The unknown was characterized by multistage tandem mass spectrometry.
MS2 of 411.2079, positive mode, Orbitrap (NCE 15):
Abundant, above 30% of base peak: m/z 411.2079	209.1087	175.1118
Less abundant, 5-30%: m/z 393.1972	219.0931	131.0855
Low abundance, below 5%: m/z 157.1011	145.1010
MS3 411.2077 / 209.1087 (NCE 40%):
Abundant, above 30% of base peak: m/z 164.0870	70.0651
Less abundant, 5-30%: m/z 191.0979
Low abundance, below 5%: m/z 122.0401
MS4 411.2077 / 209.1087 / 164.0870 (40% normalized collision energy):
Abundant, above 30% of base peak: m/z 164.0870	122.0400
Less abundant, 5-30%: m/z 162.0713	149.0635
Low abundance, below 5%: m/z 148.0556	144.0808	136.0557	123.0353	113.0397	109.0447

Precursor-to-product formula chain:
C24H28FN2O3+, minus C13H14O2 gives C11H14FN2O+, minus CH3NO gives C10H11FN+
Q: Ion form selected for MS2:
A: [M+H]+
Q: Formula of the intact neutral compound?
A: C24H27FN2O3
Q: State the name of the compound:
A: N-[1-(2-fluorophenyl)-2-oxopiperidin-3-yl]-4-(2-methylphenyl)oxane-4-carboxamide
Q: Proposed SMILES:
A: C1CC(NC(=O)C2(c3ccccc3C)CCOCC2)C(=O)N(c2ccccc2F)C1
